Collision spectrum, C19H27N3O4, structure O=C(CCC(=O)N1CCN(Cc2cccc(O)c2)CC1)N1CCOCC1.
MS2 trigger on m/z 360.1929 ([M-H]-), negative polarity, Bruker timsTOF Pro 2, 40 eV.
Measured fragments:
# weak (<5%)
189.105 274.126 291.136
# medium (5-30%)
229.135 106.042 191.119 107.051 99.008
# strong (>30%)
245.129 273.126
